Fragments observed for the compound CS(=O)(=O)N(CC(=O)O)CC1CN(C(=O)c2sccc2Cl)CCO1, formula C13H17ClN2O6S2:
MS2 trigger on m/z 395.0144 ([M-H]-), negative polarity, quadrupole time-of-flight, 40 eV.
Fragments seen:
mass/charge  Rel. Int.  ion
317.037  100  C12H14ClN2O4S-
232.098  8
203.990  5  C7H7ClNO2S-
199.074  4
116.957  39  C4H2ClS-
108.013  25  C2H6NO2S-
100.003  3
92.990  6  CH3NO2S-
86.024  21  C3H4NO2-
78.985  68  CH3O2S-
74.025  9  C2H4NO2-
63.962  8  O2S-
